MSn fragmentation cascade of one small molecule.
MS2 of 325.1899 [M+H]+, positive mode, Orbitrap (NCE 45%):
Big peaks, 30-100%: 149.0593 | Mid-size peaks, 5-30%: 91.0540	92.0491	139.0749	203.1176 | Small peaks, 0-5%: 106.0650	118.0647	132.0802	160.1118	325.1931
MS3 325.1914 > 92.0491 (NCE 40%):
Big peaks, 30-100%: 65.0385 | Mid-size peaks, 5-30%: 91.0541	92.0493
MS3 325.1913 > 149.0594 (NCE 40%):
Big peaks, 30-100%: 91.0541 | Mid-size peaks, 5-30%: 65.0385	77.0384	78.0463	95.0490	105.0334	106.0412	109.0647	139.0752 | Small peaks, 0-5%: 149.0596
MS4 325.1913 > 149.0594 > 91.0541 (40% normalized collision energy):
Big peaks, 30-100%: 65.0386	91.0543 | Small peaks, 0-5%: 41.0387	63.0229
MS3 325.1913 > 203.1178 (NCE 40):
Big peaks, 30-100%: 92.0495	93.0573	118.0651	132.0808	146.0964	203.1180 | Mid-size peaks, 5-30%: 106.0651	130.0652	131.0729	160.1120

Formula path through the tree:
C20H25N2O2+ -(C14H19NO2)-> C6H6N+
C20H25N2O2+ -(C11H16N2)-> C9H9O2+ -(C2H2O2)-> C7H7+
C20H25N2O2+ -(C8H10O)-> C12H15N2O+
Top-ranked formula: C20H24N2O2. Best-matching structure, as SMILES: COc1cc(C(=O)N2CCC(Cc3cccnc3)CC2)ccc1C.
